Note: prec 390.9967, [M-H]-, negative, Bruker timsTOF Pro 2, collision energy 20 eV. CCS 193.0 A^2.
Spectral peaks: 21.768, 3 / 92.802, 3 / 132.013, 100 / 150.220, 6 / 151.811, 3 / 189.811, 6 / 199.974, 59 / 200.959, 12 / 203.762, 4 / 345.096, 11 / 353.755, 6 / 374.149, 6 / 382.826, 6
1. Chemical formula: C13H17BrN2O5S
2. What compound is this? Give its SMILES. COc1ccc(NC(=O)NC2CS(=O)(=O)CC2OC)c(Br)c1
